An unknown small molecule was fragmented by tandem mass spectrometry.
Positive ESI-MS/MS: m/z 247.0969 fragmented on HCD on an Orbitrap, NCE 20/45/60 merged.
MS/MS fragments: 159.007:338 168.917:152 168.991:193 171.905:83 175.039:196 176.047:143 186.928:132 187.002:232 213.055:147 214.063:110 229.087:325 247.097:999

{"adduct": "[M+H]+", "formula": "C14H14O4", "class": "Phenylpropanoids and polyketides > Coumarins and derivatives > Pyranocoumarins", "smiles": "CC1(C)Oc2cc3oc(=O)ccc3cc2CC1O", "name": "Decursinol", "main_family": "Apiaceae"}
